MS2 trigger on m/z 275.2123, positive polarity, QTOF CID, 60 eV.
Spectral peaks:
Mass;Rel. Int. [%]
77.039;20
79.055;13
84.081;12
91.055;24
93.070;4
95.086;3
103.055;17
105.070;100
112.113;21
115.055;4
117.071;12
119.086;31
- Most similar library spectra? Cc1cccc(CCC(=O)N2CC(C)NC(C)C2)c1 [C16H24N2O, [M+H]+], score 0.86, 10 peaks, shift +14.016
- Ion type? [M+H]+
- Enter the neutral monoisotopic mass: 274.2045
- Candidate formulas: C17H26N2O (+1.9 ppm), C16H31ClO (-4.8 ppm), C10H23FN8 (+7.5 ppm); 5 CHNOPSFCl formulas within 10 ppm
- what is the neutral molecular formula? C17H26N2O
- What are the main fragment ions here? 119.086 C9H11+, 105.070 C8H9+, 91.055 C7H7+
- Deduced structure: Cc1ccccc1CCC(=O)N1CCCCC1CCN
